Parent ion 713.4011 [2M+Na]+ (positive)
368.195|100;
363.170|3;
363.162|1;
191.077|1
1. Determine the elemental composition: C19H27N3O3
2. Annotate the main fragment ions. 368.195 C19H27N3NaO3+
3. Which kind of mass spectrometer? Bruker timsTOF Pro 2
4. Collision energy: 40 eV
5. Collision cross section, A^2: 263.9
